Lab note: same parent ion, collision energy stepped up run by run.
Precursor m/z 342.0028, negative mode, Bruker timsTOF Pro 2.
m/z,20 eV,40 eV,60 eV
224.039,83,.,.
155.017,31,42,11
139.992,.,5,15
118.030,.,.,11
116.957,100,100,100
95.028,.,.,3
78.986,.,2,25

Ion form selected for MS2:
[M-H]-
Formula:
C14H14ClNO3S2
Best-matching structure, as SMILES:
CC(NC(=O)c1sccc1Cl)c1ccc(S(C)(=O)=O)cc1
